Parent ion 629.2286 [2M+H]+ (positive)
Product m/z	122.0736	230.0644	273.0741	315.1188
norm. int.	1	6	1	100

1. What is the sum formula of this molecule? C12H13F3N6O
2. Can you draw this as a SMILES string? CC1CC(=O)NCCN1c1ccc2nnc(C(F)(F)F)n2n1
3. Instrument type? Bruker timsTOF Pro 2
4. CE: 20/40/60 eV combined
5. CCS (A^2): 220.3
